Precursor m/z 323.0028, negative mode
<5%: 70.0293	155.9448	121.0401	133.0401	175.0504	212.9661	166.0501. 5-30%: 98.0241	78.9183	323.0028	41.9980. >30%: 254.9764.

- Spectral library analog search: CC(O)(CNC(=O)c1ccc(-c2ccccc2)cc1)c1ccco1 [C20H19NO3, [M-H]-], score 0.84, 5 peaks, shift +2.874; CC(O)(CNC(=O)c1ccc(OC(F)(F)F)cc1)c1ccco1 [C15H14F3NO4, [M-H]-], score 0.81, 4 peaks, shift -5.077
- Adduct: [M-H]-
- Which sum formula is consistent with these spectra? C13H13BrN2O3
- Give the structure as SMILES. c1ccoc1C(C)(O)CNC(=O)c1cncc(Br)c1
- Which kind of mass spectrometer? Orbitrap ID-X
- Collision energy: NCE 30
